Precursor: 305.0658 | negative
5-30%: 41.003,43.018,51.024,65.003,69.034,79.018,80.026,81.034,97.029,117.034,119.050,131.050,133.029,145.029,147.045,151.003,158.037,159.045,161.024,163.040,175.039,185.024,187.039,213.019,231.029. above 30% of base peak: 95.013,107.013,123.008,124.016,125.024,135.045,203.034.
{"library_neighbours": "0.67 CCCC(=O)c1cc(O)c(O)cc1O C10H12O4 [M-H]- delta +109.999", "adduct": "[M-H]-", "neutral_mass": "306.0740", "formula": "C15H14O7", "fragments": "125.024 C6H5O3-; 124.016 C6H4O3-; 123.008 C6H3O3-", "smiles": "CCOC(=O)c1ccc(CC(=O)c2ccc(O)c(O)c2O)o1", "instrument": "Orbitrap ID-X", "collision_energy": "NCE 60"}
